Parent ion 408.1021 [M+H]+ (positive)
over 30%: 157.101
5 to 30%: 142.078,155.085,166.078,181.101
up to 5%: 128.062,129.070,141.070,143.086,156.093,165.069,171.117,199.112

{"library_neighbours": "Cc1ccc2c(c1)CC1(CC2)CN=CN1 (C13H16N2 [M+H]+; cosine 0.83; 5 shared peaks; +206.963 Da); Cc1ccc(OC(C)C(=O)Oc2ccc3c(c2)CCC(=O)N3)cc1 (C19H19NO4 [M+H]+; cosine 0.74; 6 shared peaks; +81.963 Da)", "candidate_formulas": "C12H26ClN3O6S2 (-0.8 ppm), C13H19ClFN7O3S (+1.4 ppm), C21H17N3O4S (+2.1 ppm), C20H22ClNO4S (-2.4 ppm), C13H28Cl2N3O3PS (-4.4 ppm); 98 CHNOPSFCl formulas within 5 ppm", "formula": "C20H22ClNO4S", "fragments": "181.101 C14H13+, 166.078 C13H10+, 157.101 C12H13+, 155.085 C12H11+, 142.078 C11H10+", "smiles": "Cc1ccc2c(c1CCC(=O)O)CCC(NS(=O)(=O)c1ccc(Cl)cc1)C2", "name": "terutroban", "instrument": "Orbitrap ID-X", "collision_energy": "NCE 60%"}
